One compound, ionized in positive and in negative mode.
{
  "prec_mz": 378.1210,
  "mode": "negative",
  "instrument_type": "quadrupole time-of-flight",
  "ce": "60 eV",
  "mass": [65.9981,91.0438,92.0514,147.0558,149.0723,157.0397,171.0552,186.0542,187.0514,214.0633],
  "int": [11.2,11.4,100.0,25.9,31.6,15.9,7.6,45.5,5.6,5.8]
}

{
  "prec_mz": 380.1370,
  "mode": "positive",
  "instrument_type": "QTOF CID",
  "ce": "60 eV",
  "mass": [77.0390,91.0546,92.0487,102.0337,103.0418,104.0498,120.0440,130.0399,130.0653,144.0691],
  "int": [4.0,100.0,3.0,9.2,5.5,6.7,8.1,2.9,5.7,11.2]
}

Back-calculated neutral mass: 379.1283 from 378.1210 as [M-H]-, 379.1297 from 380.1370 as [M+H]+.
Q: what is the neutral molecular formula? C19H17N5O4. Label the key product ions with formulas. from the [M-H]- precursor, 157.0397 C9H5N2O-; 149.0723 C8H9N2O-; 147.0558 C8H7N2O-; 92.0514 C6H6N-; 91.0438 C6H5N-. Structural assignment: O=C(O)CNC(=O)c1ccc(NC(=O)c2cn(Cc3ccccc3)nn2)cc1. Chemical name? 2-{[4-(1-benzyl-1H-1,2,3-triazole-4-amido)phenyl]formamido}acetic acid.
